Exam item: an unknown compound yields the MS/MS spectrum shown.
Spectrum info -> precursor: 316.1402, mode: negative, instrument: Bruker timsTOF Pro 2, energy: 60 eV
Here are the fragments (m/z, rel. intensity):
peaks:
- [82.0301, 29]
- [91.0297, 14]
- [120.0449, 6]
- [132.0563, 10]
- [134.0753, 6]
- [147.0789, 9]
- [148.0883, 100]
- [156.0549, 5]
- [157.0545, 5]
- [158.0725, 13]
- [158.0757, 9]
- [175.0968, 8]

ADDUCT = [M-H]-
NEUTRAL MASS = 317.1488
FRAGMENTS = 148.0883 C8H10N3-, 91.0297 C5H3N2-, 82.0301 C4H4NO-
FORMULA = C15H19N5O3
GROUPS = amide; methoxy; pyrrolidine
SMILES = COC1CC(c2nc(C3CC3)n[nH]2)N(C(=O)c2ncoc2C)C1
